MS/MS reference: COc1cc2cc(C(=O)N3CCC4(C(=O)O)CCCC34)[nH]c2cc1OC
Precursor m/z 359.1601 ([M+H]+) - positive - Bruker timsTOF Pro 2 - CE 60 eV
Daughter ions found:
INTENSE (over 30%): m/z 149.061
MODERATE (5 to 30%): m/z 77.039 91.055 93.071 107.050 134.037 136.076 161.048 176.071 204.066
FAINT (up to 5%): m/z 79.055 106.042 108.081 110.097 119.014 133.053
